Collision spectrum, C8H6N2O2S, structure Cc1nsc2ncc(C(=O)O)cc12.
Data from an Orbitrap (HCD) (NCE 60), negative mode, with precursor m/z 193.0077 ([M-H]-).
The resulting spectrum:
-----
50.0032(3)
56.9800(3)
76.0187(2)
81.9752(100)
123.0017(11)
149.0172(7) C7H5N2S-
-----
